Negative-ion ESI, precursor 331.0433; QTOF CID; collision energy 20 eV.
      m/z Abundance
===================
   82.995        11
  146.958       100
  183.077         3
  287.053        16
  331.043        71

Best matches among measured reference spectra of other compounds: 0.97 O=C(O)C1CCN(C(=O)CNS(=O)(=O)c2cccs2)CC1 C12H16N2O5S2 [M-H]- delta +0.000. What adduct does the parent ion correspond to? [M-H]-. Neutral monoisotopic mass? 332.0501. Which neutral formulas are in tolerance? C12H14ClFN4O2S (-1.3 ppm), C12H16N2O5S2 (+1.5 ppm), C9H12ClF3N4O4 (+2.0 ppm), C11H17N4O2PS2 (-7.5 ppm), C10H7F3N6O4 (+7.5 ppm); 103 CHNOPSFCl formulas within 10 ppm. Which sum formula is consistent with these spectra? C12H16N2O5S2. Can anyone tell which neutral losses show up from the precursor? CO2 (carbon dioxide) to 287.053. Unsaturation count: 6. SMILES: O=C(O)C1CCCN(C(=O)CNS(=O)(=O)c2cccs2)C1.
